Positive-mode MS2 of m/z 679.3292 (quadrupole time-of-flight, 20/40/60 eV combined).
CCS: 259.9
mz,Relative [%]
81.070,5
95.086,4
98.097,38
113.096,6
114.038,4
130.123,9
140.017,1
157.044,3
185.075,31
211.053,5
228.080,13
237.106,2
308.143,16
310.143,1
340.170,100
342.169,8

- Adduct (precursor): [2M+H]+
- Best-fit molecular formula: C16H25N3O3S
- What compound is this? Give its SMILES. CCNC(=O)c1cc(NC(=O)NCC2(CCOC)CC2)c(C)s1
